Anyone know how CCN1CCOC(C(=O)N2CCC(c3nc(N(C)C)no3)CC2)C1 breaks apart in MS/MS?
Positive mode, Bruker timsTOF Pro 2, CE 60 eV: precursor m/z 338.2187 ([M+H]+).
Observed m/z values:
mass | 84.0820 | 85.0530 | 86.0608 | 86.0974 | 112.0765 | 114.0922 | 140.1078 | 225.1604
rel_int | 93 | 4 | 6 | 28 | 9 | 100 | 3 | 3
ann | C5H10N+ | - | C4H8NO+ | C5H12N+ | C6H10NO+ | C6H12NO+ | C8H14NO+ | C12H21N2O2+
